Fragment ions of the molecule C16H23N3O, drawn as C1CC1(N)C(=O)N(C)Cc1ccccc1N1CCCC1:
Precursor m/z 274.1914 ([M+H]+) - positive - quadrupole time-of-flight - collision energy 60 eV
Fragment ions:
TALL [>30%] | 91.055 118.066
MEDIUM [5-30%] | 65.039 117.058 130.065 143.073 144.080 158.097 160.113
SHORT [<5%] | 105.071 106.066 132.080
Ion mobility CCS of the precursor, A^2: 161.3
